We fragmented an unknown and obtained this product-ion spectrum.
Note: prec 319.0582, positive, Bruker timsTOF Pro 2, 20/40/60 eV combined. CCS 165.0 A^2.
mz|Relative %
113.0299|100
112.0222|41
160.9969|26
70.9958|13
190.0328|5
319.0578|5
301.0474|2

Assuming [M+H]+, what neutral mass results? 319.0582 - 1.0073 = 318.0509 Da.
How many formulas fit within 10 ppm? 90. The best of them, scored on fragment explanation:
C12H15FN2O3S2 +0.3 ppm, 93%
C7H16ClFN6OS2 +3.0 ppm, 93%
C15H14N2O2S2 +3.9 ppm, 93%
Fragment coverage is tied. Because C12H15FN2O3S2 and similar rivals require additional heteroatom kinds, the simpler C15H14N2O2S2 is chosen (+3.9 ppm; RDBE 10).
Fragment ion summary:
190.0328 C10H8NOS+, loss of C5H7NOS
160.9969 C5H7NOS2+, loss of C10H8NO
113.0299 C5H7NS+, loss of C10H8NO2S
112.0222 C5H6NS+, loss of C10H9NO2S
Putative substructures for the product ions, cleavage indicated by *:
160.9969 *S(=O)Cc1csc(C)n1
113.0299 *Cc1csc(C)n1
112.0222 *Cc1csc(C)n1
All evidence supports C15H14N2O2S2 with the connectivity C(c1cc(-c2ccccc2)no1)S(=O)Cc1csc(C)n1.
